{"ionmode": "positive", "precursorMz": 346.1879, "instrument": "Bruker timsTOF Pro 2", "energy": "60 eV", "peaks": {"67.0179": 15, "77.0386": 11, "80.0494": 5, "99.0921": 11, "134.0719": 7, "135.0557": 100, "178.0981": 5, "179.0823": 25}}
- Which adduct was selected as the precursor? [M+H]+
- Mass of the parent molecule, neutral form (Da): 345.1801
- Formula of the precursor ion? C17H24N5O3+
- Assign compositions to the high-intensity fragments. 179.0823 C9H11N2O2+, 135.0557 C7H7N2O+, 67.0179 C4H3O+
- Assign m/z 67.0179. C4H3O+
- Loss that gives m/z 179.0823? C8H13N3O
- Molecular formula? C17H23N5O3
- rdbe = 9
- What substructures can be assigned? amide, tertiary amine, piperazine, pyrazole
- Suggested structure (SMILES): C1CN(Cc2ccon2)CCN1C(=O)c1n[nH]c2c1CC(C)OC2C
